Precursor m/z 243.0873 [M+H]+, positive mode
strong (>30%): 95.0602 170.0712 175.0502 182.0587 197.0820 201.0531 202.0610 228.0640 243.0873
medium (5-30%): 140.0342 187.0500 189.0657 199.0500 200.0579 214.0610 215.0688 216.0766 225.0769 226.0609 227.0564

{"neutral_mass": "242.0804", "candidate_formulas": "C12H18OS2 (+0.5 ppm), C12H10N4O2 (-1.5 ppm), C7H11ClN8 (+2.1 ppm), C9H16F2O3S (+5.0 ppm); 9 CHNOPSFCl formulas within 5 ppm", "formula": "C12H10N4O2", "precursor_ion": "C12H11N4O2+", "fragments": "228.0640 C11H8N4O2+; 227.0564 C11H7N4O2+; 225.0769 C12H9N4O+; 197.0820 C11H9N4+; 182.0587 C10H6N4+", "neutral_losses": "CH3 (a methyl radical) to 228.0640; H2O (water) to 225.0769; CH2O2 (formic acid (or H2O + CO)) to 197.0820", "smiles": "Cn1cc(-c2cn3ccc(C(=O)O)cc3n2)cn1", "name": "2-(1-methyl-1H-pyrazol-4-yl)imidazo[1,2-a]pyridine-7-carboxylic acid", "instrument": "Orbitrap ID-X", "collision_energy": "NCE 45%"}
